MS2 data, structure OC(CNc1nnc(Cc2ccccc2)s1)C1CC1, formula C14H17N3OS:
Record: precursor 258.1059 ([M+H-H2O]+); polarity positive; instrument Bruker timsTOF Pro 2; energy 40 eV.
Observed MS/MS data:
Mass,I(rel)
67.0547,43
80.0500,41
82.0659,43
91.0547,999
100.0091,36
117.0577,82
145.0767,33
175.0333,160
192.0597,42
204.0601,133
216.0593,34
258.1066,49
CCS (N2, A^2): 158.9
